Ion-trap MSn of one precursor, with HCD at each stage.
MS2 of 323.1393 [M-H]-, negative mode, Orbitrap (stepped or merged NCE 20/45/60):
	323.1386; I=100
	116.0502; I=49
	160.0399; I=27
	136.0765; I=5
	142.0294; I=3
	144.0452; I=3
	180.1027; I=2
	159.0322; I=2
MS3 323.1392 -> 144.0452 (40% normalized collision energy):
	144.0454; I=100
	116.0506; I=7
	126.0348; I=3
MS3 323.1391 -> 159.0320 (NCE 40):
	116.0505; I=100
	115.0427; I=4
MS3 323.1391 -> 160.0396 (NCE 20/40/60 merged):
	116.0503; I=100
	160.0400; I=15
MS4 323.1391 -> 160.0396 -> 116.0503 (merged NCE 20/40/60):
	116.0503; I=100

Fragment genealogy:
C19H19N2O3- -(C10H13NO2)-> C9H6NO-
C19H19N2O3- -(C10H14NO)-> C9H5NO2-
C19H19N2O3- -(C10H13NO)-> C9H6NO2- -(CO2)-> C8H6N-
formula: C19H20N2O3
class: Organoheterocyclic compounds > Indoles and derivatives > Indolecarboxylic acids and derivatives
name: dolasetron
smiles: O=C(OC1CC2CC3CC(C1)N2CC3=O)c1c[nH]c2ccccc12
